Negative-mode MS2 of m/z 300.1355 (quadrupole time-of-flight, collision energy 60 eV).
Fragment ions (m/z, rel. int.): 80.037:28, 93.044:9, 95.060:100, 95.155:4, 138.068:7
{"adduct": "[M-H]-", "formula": "C16H19N3O3", "smiles": "Cc1c(C(=O)NCC(C)(C(=O)O)c2ccccc2)cnn1C", "name": "3-[(1,5-dimethyl-1H-pyrazol-4-yl)formamido]-2-methyl-2-phenylpropanoic acid"}
